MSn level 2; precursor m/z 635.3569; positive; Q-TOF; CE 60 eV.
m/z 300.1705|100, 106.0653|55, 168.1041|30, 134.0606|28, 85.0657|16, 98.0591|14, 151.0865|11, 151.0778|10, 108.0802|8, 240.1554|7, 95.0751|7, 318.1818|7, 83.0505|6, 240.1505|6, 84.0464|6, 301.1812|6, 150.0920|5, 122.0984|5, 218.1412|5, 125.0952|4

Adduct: [2M+H]+
Formula: C17H23N3O3
Fragments: 168.1041 C9H14NO2+; 151.0778 C9H11O2+; 134.0606 C8H8NO+; 106.0653 C7H8N+; 85.0657 C5H9O+
Smiles: CCc1cccnc1C(=O)NC1CCC(=O)NC1C1CCCO1
Name: rac-3-ethyl-N-[(2R,3R)-6-oxo-2-(oxolan-2-yl)piperidin-3-yl]pyridine-2-carboxamide
